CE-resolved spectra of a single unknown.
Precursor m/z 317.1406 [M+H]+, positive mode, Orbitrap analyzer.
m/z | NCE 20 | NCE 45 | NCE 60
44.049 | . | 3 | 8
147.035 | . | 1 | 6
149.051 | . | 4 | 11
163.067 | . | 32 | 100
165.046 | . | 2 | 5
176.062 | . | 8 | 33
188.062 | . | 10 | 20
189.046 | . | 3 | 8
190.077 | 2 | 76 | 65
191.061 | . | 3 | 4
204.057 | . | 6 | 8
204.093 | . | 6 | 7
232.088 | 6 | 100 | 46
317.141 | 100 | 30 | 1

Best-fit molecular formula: C16H17FN4O2
Name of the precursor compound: N-cyclopropyl-4-(6-fluoroquinazolin-4-yl)morpholine-2-carboxamide
Annotated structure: n1cnc2ccc(F)cc2c1N1CCOC(C(=O)NC2CC2)C1
